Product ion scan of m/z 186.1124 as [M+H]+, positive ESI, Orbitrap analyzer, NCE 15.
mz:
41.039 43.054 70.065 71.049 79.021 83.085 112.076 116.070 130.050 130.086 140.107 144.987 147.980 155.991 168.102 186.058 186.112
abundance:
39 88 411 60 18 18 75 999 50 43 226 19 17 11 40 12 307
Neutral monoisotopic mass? 185.1052
Give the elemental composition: C9H15NO3
Give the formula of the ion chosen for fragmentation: C9H16NO3+
Identify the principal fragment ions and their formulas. 140.107 C8H14NO+; 116.070 C5H10NO2+; 70.065 C4H8N+
SMILES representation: C1CCN(C(=O)C(C)C)C1C(=O)O
